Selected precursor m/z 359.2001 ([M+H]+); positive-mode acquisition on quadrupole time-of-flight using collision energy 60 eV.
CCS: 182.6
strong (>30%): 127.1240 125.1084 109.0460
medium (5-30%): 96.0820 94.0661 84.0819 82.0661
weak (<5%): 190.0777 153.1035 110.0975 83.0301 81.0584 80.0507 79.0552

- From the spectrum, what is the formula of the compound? C18H23FN6O
- Any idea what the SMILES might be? CN1CC2CN(C(=O)NCc3ncn(Cc4cccc(F)c4)n3)CC2C1
